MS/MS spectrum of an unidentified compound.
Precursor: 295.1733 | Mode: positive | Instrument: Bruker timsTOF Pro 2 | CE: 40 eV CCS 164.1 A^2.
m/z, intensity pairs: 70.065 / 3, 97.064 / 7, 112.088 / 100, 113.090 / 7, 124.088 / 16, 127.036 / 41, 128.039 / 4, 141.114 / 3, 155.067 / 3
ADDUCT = [M+H]+
FORMULA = C15H20F2N4
SMILES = CCc1nnc(CNC(CC)c2cc(F)ccc2F)n1C
